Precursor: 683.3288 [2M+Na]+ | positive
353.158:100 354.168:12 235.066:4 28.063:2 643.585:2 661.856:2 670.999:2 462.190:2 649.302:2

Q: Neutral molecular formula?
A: C17H22N4O3
Q: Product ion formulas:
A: 353.158 C17H22N4NaO3+
Q: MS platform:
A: Bruker timsTOF Pro 2
Q: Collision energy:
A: 20 eV
Q: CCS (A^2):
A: 255.3
